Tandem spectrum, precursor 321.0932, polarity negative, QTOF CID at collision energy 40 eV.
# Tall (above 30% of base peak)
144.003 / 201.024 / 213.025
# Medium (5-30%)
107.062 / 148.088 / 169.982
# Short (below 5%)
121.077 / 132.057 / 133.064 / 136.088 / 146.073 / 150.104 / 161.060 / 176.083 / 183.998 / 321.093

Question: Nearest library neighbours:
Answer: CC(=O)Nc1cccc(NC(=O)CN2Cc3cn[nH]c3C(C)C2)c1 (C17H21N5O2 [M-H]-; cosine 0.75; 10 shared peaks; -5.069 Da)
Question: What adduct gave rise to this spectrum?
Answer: [M-H]-
Question: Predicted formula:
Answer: C15H16ClFN4O
Question: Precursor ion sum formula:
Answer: C15H15ClFN4O-
Question: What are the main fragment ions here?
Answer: 213.025 C9H7ClFN2O-; 201.024 C8H7ClFN2O-; 169.982 C7H2ClFNO-; 144.003 C6H4ClFN-; 107.062 C6H7N2-
Question: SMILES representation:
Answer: CC1CN(CC(=O)Nc2ccc(Cl)c(F)c2)Cc2c[nH]nc21
